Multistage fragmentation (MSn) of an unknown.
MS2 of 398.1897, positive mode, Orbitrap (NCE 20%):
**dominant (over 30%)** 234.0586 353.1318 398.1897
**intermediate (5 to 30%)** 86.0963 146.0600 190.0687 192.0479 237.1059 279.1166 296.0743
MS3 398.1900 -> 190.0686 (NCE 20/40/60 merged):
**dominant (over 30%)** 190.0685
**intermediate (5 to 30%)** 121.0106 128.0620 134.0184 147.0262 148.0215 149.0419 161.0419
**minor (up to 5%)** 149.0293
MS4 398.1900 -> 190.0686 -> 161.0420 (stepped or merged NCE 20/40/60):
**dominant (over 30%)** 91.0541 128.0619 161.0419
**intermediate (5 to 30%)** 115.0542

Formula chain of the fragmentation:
C22H28N3O2S+ -(C11H16N2O2)-> C11H12NS+ -(CH3N)-> C10H9S+
Which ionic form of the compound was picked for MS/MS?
[M+H]+
Candidate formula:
C22H27N3O2S
Suggested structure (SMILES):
CCNC(C)CNC(=O)c1ccccc1SCC(=O)N1CCc2ccccc21
